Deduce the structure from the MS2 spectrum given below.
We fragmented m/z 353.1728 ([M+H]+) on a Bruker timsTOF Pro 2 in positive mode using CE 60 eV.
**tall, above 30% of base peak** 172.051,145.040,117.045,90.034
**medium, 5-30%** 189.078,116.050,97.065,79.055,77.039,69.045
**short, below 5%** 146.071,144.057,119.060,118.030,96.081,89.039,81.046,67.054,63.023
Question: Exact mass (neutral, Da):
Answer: 352.1648
Question: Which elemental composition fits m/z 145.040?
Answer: C8H5N2O+
Question: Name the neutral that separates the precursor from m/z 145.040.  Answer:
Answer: C10H16N4O
Question: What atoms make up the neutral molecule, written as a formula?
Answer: C18H20N6O2
Question: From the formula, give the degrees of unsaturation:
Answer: 12
Question: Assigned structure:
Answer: O=C(NC1CC(Cn2ccnc2)CC1O)c1ccc(-n2cnnc2)cc1
Question: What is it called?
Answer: rac-N-[(1R,2R)-2-hydroxy-4-[(1H-imidazol-1-yl)methyl]cyclopentyl]-4-(4H-1,2,4-triazol-4-yl)benzamide
